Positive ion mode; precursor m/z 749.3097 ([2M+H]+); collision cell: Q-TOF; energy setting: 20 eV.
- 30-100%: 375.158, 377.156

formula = C19H23ClN4O2
